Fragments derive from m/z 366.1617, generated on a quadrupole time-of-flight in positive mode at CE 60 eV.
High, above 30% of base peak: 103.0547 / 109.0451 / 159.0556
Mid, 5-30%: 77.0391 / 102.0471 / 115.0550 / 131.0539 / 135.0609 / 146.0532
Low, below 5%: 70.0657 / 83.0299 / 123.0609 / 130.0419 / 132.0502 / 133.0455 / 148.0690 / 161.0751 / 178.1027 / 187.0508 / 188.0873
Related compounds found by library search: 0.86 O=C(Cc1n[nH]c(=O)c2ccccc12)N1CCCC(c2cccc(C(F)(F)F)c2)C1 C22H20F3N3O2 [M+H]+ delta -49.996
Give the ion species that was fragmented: [M+H]+
Which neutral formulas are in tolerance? C21H20FN3O2 (+1.3 ppm), C12H27Cl2F2N5O (-4.5 ppm), C13H27F3NO5P (-9.5 ppm), C20H28ClNOS (-9.8 ppm); 75 CHNOPSFCl formulas within 10 ppm
Elemental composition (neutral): C21H20FN3O2
Top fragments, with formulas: 159.0556 C9H7N2O+, 146.0532 C10H7F+, 135.0609 C9H8F+, 133.0455 C9H6F+, 109.0451 C7H6F+, 103.0547 C8H7+, 77.0391 C6H5+, 70.0657 C4H8N+
Substructure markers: 109.0451 = fluorobenzyl; 77.0391 = phenyl; 70.0657 = pyrrolinium (proline/pyrrolidine immonium)
Which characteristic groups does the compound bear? amide; benzene ring; pyrrolidine; aryl fluoride
Putative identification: 4-(2-{2-[(3-fluorophenyl)methyl]pyrrolidin-1-yl}-2-oxoethyl)-1,2-dihydrophthalazin-1-one
2D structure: c1cc(F)cc(CC2CCCN2C(=O)Cc2n[nH]c(=O)c3ccccc23)c1
